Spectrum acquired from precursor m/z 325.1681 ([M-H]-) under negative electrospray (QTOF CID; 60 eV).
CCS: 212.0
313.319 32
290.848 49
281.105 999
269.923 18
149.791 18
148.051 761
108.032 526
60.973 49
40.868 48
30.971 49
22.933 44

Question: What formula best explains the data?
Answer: C18H22N4O2
Question: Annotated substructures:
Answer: amide; aniline nitrogen; benzene ring; pyrimidine
Question: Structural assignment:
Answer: [nH]1c(C2CCC2)nc(CNC(=O)c2ccc(N(C)C)cc2)cc1=O
